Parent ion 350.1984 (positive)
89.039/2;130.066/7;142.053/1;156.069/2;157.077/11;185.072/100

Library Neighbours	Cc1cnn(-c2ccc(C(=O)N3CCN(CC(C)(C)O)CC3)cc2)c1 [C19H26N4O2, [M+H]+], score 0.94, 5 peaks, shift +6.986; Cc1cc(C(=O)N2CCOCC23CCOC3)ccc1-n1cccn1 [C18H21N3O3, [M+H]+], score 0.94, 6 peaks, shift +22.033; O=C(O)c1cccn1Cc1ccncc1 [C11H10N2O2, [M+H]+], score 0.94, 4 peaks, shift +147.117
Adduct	[M+H]+
Formula	C20H23N5O
Smiles	c1c[nH]c(CC2CCN(C(=O)c3ccc(-n4cccn4)c(C)c3)CC2)n1
Name	4-[(1H-imidazol-2-yl)methyl]-1-[3-methyl-4-(1H-pyrazol-1-yl)benzoyl]piperidine
Instrument	Bruker timsTOF Pro 2
Collision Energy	40 eV
Ccs	191.1
